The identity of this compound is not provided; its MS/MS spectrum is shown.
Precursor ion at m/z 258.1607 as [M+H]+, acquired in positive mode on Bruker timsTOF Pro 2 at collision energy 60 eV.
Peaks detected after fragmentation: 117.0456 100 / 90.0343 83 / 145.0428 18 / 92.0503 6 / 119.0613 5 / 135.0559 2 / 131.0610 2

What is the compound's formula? C15H19N3O. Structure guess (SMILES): c1ccc2[nH]ncc2c1C(=O)N1CCCCCCC1.
